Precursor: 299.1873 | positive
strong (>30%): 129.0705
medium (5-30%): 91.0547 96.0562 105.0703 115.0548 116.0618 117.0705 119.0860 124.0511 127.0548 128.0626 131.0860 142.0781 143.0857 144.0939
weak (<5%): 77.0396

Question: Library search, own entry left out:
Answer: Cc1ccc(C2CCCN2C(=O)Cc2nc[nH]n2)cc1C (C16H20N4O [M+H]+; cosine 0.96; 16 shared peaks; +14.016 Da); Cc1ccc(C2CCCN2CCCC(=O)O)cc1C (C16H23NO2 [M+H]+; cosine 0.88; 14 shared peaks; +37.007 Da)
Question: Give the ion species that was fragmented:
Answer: [M+H]+
Question: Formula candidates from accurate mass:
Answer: C9H24ClFN8 (+1.3 ppm), C17H22N4O (+2.2 ppm), C16H27ClN2O (-3.9 ppm); 17 CHNOPSFCl formulas within 10 ppm
Question: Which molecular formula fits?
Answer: C17H22N4O
Question: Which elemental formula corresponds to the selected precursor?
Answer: C17H23N4O+
Question: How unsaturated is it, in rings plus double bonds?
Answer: 9
Question: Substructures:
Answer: amide, benzene ring, pyrrolidine
Question: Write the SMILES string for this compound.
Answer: Cc1n[nH]c(CC(=O)N2CCCC2c2cccc(C)c2C)n1
Question: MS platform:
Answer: Bruker timsTOF Pro 2
Question: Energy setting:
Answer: 60 eV
Question: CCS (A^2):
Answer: 174.5
